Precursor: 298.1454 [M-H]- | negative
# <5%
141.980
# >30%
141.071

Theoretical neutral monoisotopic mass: 299.1521. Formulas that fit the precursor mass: C18H21NO3 (+1.8 ppm), C15H22FNO4 (-2.0 ppm), C11H18FN7O2 (+6.9 ppm); 26 CHNOPSFCl formulas within 10 ppm. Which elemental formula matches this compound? C18H21NO3. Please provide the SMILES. O1CCC(O)(CNC(=O)Cc2cccc3ccccc23)CC1. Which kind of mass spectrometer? Bruker timsTOF Pro 2. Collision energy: 40 eV. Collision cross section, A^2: 174.2.
